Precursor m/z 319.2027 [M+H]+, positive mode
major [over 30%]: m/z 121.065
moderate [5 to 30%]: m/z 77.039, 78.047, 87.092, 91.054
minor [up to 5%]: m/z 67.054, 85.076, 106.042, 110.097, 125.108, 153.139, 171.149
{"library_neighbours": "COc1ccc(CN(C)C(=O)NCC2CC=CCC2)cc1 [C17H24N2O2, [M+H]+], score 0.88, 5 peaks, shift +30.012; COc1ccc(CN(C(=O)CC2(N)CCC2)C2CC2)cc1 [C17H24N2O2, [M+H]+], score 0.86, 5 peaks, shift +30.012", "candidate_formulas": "C18H26N2O3 (+3.4 ppm), C8H24F2N8O3 (+4.7 ppm), C12H27N6O2P (+6.6 ppm); 18 CHNOPSFCl formulas within 10 ppm", "formula": "C18H26N2O3", "fragments": "121.065 C8H9O+; 91.054 C7H7+; 87.092 C4H11N2+; 78.047 C6H6+; 77.039 C6H5+", "smiles": "COc1ccc(CC(=O)N2CCN(C3CCCC3O)CC2)cc1", "instrument": "Bruker timsTOF Pro 2", "collision_energy": "60 eV", "ccs": "173.1"}
